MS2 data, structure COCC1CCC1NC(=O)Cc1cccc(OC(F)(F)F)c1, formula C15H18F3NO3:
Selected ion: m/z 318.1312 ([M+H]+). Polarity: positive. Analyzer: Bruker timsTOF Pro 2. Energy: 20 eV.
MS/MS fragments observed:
(67.0539, 0.076) "C5H7+"
(84.0806, 0.809) "C5H10N+"
(134.0611, 0.024)
(175.0368, 0.114) "C8H6F3O+"
(220.0582, 0.160) "C9H9F3NO2+"
(286.1056, 1.000) "C14H15F3NO2+"
(318.1312, 0.072) "C15H19F3NO3+"
CCS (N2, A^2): 167.1
